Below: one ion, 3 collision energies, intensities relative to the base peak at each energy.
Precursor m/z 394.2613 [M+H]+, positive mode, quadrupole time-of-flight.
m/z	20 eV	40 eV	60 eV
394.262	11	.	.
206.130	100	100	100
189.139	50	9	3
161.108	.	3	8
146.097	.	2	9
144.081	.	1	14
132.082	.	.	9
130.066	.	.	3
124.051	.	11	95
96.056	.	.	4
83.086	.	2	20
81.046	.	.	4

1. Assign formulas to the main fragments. 206.130 C11H16N3O+; 189.139 C12H17N2+; 144.081 C10H10N+; 124.051 C5H6N3O+; 83.086 C6H11+
2. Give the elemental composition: C23H31N5O
3. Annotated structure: Cn1cc(NC(=O)N2CCCN3c4ccccc4CC3C2)c(C2CCCCC2)n1
